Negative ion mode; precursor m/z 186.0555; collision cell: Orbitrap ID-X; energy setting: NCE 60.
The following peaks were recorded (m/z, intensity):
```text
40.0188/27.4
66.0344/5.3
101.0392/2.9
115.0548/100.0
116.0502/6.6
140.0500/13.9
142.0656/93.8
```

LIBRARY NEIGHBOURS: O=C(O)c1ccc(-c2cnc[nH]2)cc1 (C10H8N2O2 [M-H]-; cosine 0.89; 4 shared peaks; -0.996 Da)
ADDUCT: [M-H]-
FORMULA: C11H9NO2
FRAGMENTS: 142.0656 C10H8N-; 140.0500 C10H6N-; 66.0344 C4H4N-
NAME: 5-Phenyl-1H-pyrrole-2-carboxylic acid
SMILES: O=C(O)c1ccc(-c2ccccc2)[nH]1
